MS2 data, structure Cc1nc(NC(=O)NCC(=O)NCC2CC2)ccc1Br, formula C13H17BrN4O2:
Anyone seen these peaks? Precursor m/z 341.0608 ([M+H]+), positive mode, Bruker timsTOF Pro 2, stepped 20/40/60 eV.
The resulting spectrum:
HIGH, > 30 %: 129.1027, 169.9610, 212.9662
MID, 5–30 %: 72.0813, 142.9502
Collision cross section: 174.2
